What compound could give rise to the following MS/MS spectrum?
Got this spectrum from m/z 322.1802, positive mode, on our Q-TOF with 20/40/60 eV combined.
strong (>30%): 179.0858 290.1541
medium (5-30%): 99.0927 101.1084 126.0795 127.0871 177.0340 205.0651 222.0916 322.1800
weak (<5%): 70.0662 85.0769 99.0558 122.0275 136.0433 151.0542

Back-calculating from [M+H]+, 322.1802 - 1.0073 yields a neutral mass of 321.1729 Da.
25 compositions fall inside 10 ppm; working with C13H27N3O4S (+2.2 ppm; RDBE 2).
MS2 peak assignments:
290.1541 C12H24N3O3S+, loss of methanol (CH4O)
222.0916 C7H16N3O3S+, loss of C6H12O
205.0651 C7H13N2O3S+, loss of C6H15NO
179.0858 C6H15N2O2S+, loss of C7H13NO2
127.0871 C6H11N2O+, loss of C7H17NO3S
126.0795 C6H10N2O+, loss of C7H18NO3S
101.1084 C5H13N2+, loss of C8H15NO4S
99.0927 C5H11N2+, loss of C8H17NO4S
99.0558 C4H7N2O+, loss of C9H21NO3S
Annotation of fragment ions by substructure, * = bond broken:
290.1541 *C(C)(CC)CNC(=O)N1CCCN(S(C)(=O)=O)CC1
222.0916 *NC(=O)N1CCCN(S(C)(=O)=O)CC1
205.0651 *C(=O)N1CCCN(S(C)(=O)=O)CC1
179.0858 *N1CCCN(S(C)(=O)=O)CC1
Identified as CCC(C)(CNC(=O)N1CCCN(S(C)(=O)=O)CC1)OC (molecular formula C13H27N3O4S).
